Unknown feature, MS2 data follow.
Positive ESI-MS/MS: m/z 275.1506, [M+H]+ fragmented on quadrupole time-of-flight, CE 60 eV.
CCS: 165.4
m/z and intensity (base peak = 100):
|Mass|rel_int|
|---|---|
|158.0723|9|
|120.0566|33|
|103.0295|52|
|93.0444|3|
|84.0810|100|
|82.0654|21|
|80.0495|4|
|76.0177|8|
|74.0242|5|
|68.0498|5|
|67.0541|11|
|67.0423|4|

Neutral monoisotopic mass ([M+H]+): 275.1506 - 1.0073 = 274.1433 Da
We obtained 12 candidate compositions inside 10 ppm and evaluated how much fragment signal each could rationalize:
C14H18N4O2 +1.3 ppm, 100%
C12H23N2O3P -4.8 ppm, 77%
C13H23ClN2O2 -5.4 ppm, 62%
Result: C14H18N4O2 explains the most MS/MS signal at +1.3 ppm, RDBE 8.
Fragment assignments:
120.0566 C6H6N3+, loss of C8H13NO2
103.0295 C6H3N2+, loss of C8H16N2O2
84.0810 C5H10N+, loss of C9H9N3O2; tetrahydropyridinium (piperidine type)
82.0654 C5H8N+, loss of C9H11N3O2
67.0541 C5H7+, loss of C9H12N4O2
Cleavage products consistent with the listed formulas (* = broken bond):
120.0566 *Nc1ncccc1C#N
103.0295 *c1ncccc1C#N
84.0810 *C1CCN(*)CC1
82.0654 *C1CCN(*)CC1
The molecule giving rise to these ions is n1cccc(C#N)c1NC1CCN(C(=O)OCC)CC1 (C14H18N4O2).
